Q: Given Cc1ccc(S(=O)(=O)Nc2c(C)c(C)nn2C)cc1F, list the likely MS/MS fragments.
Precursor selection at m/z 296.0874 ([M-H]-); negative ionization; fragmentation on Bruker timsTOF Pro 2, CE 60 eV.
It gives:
89.040 65 C7H5-
109.046 100 C7H6F-
109.064 37
124.089 19 C6H10N3-
125.041 10
149.052 11
173.007 5
189.083 5
